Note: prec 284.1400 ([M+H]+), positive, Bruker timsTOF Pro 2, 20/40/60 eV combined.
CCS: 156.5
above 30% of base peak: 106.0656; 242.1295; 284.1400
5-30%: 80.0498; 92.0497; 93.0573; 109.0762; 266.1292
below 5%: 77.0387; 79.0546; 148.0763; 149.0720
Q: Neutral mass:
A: 283.1321
Q: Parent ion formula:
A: C16H18N3O2+
Q: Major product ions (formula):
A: 266.1292 C16H16N3O+, 242.1295 C14H16N3O+, 109.0762 C6H9N2+, 106.0656 C7H8N+, 93.0573 C6H7N+, 92.0497 C6H6N+, 80.0498 C5H6N+, 77.0387 C6H5+
Q: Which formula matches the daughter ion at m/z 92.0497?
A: C6H6N+
Q: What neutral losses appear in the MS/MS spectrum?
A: H2O (water) to 266.1292, C2H2O (ketene) to 242.1295
Q: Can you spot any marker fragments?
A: 77.0387 = phenyl
Q: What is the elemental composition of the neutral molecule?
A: C16H17N3O2
Q: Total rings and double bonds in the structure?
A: 10
Q: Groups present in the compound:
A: amide, benzene ring, pyridine
Q: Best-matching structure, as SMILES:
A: CC(=O)Nc1ccc(CC(=O)NCc2ccncc2)cc1
